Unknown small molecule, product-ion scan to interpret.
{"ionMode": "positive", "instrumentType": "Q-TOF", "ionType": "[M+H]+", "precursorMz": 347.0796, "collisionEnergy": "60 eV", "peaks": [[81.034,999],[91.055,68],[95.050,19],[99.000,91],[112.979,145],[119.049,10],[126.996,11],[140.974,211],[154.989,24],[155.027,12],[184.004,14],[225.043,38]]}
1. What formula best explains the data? C17H15ClN2O4
2. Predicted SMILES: Clc1cc(-c2noc(CCc3ccco3)n2)cc2c1OCCCO2
3. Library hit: 3-(9-chloro-3,4-dihydro-2H-1,5-benzodioxepin-7-yl)-5-[2-(furan-2-yl)ethyl]-1,2,4-oxadiazole
